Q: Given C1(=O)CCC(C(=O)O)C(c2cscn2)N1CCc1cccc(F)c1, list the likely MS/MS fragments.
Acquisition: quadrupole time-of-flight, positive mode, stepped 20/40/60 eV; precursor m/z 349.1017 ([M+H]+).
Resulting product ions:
331.0916	100 [C17H16FN2O2S+]
349.1021	76 [C17H18FN2O3S+]
192.0125	47
123.0611	35 [C8H8F+]
103.0548	27 [C8H7+]
210.0230	19 [C9H8NO3S+]
136.0223	15
164.0173	13
235.0709	11 [C12H12FN2S+]
124.0222	11
109.0112	11 [C6H5S+]
166.0329	10
182.0283	10
138.0379	9
138.0016	9
191.0283	7
77.0388	7 [C6H5+]
97.0109	5
305.1124	5 [C16H18FN2OS+]
168.0125	4
